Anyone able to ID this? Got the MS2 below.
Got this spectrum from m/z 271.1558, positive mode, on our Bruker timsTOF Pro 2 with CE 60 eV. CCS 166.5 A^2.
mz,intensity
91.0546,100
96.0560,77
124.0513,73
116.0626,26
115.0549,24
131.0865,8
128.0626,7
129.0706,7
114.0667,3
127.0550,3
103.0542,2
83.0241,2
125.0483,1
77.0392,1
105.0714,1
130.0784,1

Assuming [M+H]+, what neutral mass results? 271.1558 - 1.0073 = 270.1485 Da.
We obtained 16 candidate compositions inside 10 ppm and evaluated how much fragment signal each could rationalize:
C15H18N4O +1.7 ppm, 99%
C12H19FN4O2 -2.5 ppm, 90%
C8H15FN10 +7.4 ppm, 76%
Of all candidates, C15H18N4O explains the product ions best (+1.7 ppm, RDBE 9).
The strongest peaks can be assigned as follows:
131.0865 C10H11+, loss of C5H8N4O
128.0626 C10H8+, loss of C5H11N4O
124.0513 C5H6N3O+, loss of C10H13N
116.0626 C9H8+, loss of C6H11N4O
115.0549 C9H7+, loss of C6H12N4O
96.0560 C4H6N3+, loss of C11H13NO
91.0546 C7H7+, loss of C8H12N4O; benzyl/tropylium
Rough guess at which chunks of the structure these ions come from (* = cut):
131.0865 *CC(C)C(*)c1ccccc1
124.0513 *C(=O)Cc1nc(C)n[nH]1
116.0626 *C(C)C(*)c1ccccc1
115.0549 *C(C)C(*)c1ccccc1
The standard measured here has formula C15H18N4O and structure Cc1n[nH]c(CC(=O)N2CC(C)C2c2ccccc2)n1.
